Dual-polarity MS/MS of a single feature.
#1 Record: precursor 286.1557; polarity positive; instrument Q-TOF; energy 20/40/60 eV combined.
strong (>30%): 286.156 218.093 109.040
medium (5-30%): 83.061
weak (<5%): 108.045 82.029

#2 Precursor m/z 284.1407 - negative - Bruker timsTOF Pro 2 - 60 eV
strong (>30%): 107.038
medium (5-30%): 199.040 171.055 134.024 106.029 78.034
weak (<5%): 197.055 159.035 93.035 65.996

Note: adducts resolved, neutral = 285.1484 from 286.1557 as [M+H]+; 285.1480 from 284.1407 as [M-H]-.
{"formula": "C16H19N3O2", "fragments": "from the [M-H]- precursor, 171.055 C10H7N2O-, 134.024 C7H4NO2-, 107.038 C6H5NO-, 106.029 C6H4NO-, 78.034 C5H4N-", "smiles": "c1nn(C)cc1C(=O)Nc1ccc(OC2CCCC2)cc1", "name": "N-[4-(cyclopentyloxy)phenyl]-1-methyl-1H-pyrazole-4-carboxamide"}
